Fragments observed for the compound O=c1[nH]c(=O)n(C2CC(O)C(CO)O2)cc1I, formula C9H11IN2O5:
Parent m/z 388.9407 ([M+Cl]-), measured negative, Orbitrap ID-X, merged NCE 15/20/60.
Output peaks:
(236.9159,100.0)(C4H2IN2O2-) (352.9621,93.8)(C9H10IN2O5-) (41.9981,30.3)(CNO-) (126.9048,15.4)(I-) (119.0498,12.8)
(388.9390,7.2)
